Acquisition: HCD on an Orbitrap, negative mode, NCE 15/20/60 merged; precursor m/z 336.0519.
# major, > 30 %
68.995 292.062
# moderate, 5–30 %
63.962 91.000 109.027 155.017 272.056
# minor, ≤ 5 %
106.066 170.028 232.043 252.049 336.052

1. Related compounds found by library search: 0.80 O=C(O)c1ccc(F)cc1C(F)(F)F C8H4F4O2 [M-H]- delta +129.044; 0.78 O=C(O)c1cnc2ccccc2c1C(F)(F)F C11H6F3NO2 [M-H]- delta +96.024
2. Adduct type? [M-H]-
3. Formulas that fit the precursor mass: C19H15NOS2 (-1.0 ppm), C13H14F3NO4S (-1.1 ppm), C8H15ClF3N5O2S (+1.4 ppm), C12H12FN7S2 (+3.6 ppm); 46 CHNOPSFCl formulas within 5 ppm
4. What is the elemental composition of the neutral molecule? C13H14F3NO4S
5. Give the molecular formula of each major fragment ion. 292.062 C12H13F3NO2S-; 272.056 C12H12F2NO2S-; 170.028 C7H8NO2S-; 155.017 C7H7O2S-; 109.027 C4H4F3-; 91.000 C3HF2O-; 68.995 CF3-; 63.962 O2S-
6. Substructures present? carboxylic acid; sulfonamide; benzene ring; pyrrolidine; trifluoromethyl
7. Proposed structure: Cc1cccc(S(=O)(=O)N2CCC(C(=O)O)(C(F)(F)F)C2)c1
